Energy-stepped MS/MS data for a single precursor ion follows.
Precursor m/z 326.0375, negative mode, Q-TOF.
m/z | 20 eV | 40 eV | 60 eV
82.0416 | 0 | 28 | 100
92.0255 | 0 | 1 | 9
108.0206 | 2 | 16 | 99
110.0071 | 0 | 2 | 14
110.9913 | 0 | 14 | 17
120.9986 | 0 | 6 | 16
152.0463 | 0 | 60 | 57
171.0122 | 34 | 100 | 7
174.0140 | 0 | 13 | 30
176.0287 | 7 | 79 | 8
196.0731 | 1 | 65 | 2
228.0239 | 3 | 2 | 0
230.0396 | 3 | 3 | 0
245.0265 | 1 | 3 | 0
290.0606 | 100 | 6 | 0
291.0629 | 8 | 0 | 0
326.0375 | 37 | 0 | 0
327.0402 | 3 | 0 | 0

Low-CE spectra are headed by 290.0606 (C13H12N3O3S-); high-CE spectra are headed by 82.0416 (C3H4N3-).
Adduct: [M-H]-
Fragments: 290.0606 C13H12N3O3S-, 196.0731 C8H10N3O3-, 176.0287 C8H6N3S-, 174.0140 C8H4N3S-, 152.0463 C6H6N3O2-, 108.0206 C4H2N3O-, 82.0416 C3H4N3-
Formula: C13H14ClN3O3S
Smiles: C1OCCOC1C(=O)Nc1ccnn1Cc1ccc(Cl)s1
